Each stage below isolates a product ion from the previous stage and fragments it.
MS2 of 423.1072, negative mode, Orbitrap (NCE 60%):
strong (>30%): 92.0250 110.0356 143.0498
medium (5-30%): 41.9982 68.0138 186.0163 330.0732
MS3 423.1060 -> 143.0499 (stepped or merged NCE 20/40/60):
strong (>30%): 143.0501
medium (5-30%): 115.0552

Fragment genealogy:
C22H14F3N4O2- -(C12H7F3N4O)-> C10H7O-
adduct	[M-H]-
formula	C22H15F3N4O2
smiles	Nc1nccc(Oc2ccc3c(C(=O)Nc4cccc(C(F)(F)F)c4)cccc3c2)n1
